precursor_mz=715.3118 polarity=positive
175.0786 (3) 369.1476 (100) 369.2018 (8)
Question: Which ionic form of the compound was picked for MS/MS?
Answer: [2M+Na]+
Question: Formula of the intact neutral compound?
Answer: C18H20F2N4O
Question: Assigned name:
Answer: 3-(3,4-difluorophenyl)-N-[2-(pyrazin-2-yl)ethyl]piperidine-1-carboxamide
Question: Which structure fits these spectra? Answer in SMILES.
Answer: O=C(NCCc1cnccn1)N1CCCC(c2ccc(F)c(F)c2)C1
Question: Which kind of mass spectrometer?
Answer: Bruker timsTOF Pro 2
Question: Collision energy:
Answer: 60 eV
Question: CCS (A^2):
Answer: 254.2
